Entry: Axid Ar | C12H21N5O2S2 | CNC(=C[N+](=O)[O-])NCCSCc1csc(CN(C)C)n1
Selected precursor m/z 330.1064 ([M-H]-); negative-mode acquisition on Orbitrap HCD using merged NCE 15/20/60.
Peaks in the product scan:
strong (>30%): 330.106 187.036 142.986 142.062
medium (5-30%): 141.978 116.046 110.006 60.009 57.975 45.993
weak (<5%): 55.030
